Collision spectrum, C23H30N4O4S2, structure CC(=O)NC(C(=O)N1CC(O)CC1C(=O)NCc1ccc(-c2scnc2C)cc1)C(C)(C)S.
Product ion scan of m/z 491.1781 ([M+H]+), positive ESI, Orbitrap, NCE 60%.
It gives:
strong (>30%): 86.0598 188.0530
medium (5-30%): 68.0493 205.0798
weak (<5%): 70.0649 104.0527 146.0634 189.0562 318.1281
